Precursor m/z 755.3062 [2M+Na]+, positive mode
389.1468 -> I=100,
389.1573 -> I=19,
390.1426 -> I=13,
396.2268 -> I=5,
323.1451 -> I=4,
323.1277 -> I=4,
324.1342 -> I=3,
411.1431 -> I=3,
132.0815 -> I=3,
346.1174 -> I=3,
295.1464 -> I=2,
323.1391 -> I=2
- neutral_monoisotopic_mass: 366.1580
- Molecular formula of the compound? C21H22N2O4
- Unsaturation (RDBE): 12
- Compound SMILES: CC(=O)N1CCc2ccccc2C1CC(=O)NCc1cccc(C(=O)O)c1
- Instrument: Bruker timsTOF Pro 2
- CE: 60 eV
- CCS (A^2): 266.1
